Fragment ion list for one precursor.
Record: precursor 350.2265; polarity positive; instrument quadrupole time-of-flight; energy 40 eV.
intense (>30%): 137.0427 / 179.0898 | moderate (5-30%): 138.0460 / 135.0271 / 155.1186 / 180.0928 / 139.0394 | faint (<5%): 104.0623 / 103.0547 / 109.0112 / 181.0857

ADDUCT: [M+H]+
NEUTRAL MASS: 349.2188
PRECURSOR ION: C19H32N3OS+
FRAGMENTS: 179.0898 C11H15S+, 155.1186 C8H15N2O+, 137.0427 C8H9S+, 135.0271 C8H7S+, 104.0623 C8H8+
FORMULA: C19H31N3OS
RDBE: 6
SMILES: CN(C)CC1CCN(C(=O)NC(C)c2ccc(SC(C)C)cc2)C1
